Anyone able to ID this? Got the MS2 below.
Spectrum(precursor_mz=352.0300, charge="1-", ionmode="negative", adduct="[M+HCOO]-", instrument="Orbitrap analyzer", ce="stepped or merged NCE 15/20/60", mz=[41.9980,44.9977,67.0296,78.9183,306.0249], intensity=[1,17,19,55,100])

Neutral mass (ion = [M+HCOO]-): 352.0300 - 44.9982 = 307.0318 Da.
Allowing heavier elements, C13H14BrN3O fits at -0.7 ppm (RDBE 8).
My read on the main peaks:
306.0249 C13H13BrN3O-, loss of formic acid from the adduct (CH2O2)
78.9183 Br-, loss of C14H15N3O3; bromide
67.0296 C3H3N2-, loss of C11H12BrNO3
Matched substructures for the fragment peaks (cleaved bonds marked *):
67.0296 *n1ccnc1
With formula C13H14BrN3O, the structure that explains the spectrum is O=C(NCCCn1ccnc1)c1cccc(Br)c1.
